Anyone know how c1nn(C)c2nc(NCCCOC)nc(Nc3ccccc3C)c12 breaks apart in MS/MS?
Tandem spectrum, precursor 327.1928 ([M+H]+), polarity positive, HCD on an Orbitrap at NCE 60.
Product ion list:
minor (up to 5%): [295.1669]
moderate (5 to 30%): [45.0333, 211.0977, 212.1056, 239.1039, 255.1351]
major (over 30%): [238.1086, 267.1352]
